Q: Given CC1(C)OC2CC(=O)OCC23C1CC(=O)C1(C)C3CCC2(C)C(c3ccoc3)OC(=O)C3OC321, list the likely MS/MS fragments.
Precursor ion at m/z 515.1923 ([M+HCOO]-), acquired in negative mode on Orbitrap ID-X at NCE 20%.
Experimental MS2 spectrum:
44.9977  100 "CHO2-"
411.1431  8 "C23H23O7-"
469.1844  96
